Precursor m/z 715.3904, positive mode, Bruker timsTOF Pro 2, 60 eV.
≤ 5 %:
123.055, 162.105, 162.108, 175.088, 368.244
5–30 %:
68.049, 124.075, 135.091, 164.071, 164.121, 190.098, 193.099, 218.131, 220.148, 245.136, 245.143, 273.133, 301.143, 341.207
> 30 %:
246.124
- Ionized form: [2M+H]+
- What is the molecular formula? C17H23N7O2
- Molecular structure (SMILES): Cc1c(C2C(C(=O)NCc3cnnn3C)CC(=O)N2C2CC2)cnn1C
